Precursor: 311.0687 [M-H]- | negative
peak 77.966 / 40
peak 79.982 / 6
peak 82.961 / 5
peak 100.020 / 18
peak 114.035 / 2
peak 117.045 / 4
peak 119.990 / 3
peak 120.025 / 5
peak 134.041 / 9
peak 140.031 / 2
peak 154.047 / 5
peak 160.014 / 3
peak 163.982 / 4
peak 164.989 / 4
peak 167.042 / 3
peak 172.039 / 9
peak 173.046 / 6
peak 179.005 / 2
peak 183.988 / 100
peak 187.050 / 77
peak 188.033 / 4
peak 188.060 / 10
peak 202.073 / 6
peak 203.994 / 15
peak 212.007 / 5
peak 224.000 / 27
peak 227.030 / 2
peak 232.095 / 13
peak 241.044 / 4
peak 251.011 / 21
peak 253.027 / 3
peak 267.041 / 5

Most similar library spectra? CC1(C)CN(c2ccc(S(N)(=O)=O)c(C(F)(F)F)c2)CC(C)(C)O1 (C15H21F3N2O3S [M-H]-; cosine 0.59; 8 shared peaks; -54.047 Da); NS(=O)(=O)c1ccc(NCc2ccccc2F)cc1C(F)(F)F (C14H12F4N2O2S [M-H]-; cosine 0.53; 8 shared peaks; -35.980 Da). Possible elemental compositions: C11H15F3N2O3S (+1.4 ppm), C7H14F2N8S2 (+2.8 ppm), C11H10F2N6O3 (-7.3 ppm); 71 CHNOPSFCl formulas within 10 ppm. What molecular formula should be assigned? C11H15F3N2O3S. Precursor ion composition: C11H14F3N2O3S-. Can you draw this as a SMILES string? CCN(CCO)c1ccc(S(N)(=O)=O)c(C(F)(F)F)c1. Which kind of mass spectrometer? Bruker timsTOF Pro 2. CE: 40 eV. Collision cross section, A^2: 168.6.
